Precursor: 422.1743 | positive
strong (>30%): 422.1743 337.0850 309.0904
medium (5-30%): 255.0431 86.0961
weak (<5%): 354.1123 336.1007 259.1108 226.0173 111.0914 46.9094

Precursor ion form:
[M+H]+
Which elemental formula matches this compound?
C20H27N3O5S
Which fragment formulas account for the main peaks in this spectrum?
337.0850 C15H17N2O5S+, 309.0904 C14H17N2O4S+, 255.0431 C10H11N2O4S+, 226.0173 C9H8NO4S+, 86.0961 C5H12N+
What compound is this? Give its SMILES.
CC1Oc2ccc(S(=O)(=O)N3CCC(C(=O)NC4CCCC4)CC3)cc2NC1=O
Instrument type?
Orbitrap ID-X
Energy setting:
NCE 20
